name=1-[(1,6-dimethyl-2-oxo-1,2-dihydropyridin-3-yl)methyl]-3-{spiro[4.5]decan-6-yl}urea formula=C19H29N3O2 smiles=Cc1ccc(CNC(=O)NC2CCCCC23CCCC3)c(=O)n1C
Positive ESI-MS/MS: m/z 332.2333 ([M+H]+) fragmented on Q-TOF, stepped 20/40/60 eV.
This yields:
106.0663(2.3); 108.0819(7.9); 136.0770(100.0); 153.1032(12.2); 179.0825(5.5); 332.2345(4.9)
